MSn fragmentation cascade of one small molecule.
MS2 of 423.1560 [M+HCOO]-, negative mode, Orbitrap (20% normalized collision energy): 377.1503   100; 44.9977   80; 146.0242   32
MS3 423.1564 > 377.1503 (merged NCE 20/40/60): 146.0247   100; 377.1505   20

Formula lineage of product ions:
C23H23N2O6- -(CH2O2)-> C22H21N2O4-
Q: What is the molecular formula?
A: C22H22N2O4
Q: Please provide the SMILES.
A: CC(C)(C(=O)NCc1cccc2c1CCOC2)N1C(=O)c2ccccc2C1=O
